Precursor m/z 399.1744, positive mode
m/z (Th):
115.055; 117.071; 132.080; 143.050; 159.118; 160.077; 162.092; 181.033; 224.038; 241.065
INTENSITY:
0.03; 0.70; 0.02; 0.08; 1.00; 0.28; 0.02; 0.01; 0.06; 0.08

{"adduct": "[M+H]+", "neutral_mass": "398.1664", "candidate_formulas": "C22H26N2O3S (+1.8 ppm), C11H26ClF3N6O4 (+3.8 ppm), C23H27O4P (+6.1 ppm), C19H30N2O3S2 (-6.7 ppm), C15H27FN2O9 (-7.4 ppm); 117 CHNOPSFCl formulas within 10 ppm", "formula": "C22H26N2O3S", "name": "N-[6-(propan-2-yl)-2,3-dihydro-1H-inden-1-yl]-7-sulfamoyl-2,3-dihydro-1H-indene-5-carboxamide", "smiles": "CC(C)c1ccc2c(c1)C(NC(=O)c1cc3c(c(S(N)(=O)=O)c1)CCC3)CC2", "instrument": "Bruker timsTOF Pro 2", "collision_energy": "40 eV", "ccs": "205.5"}
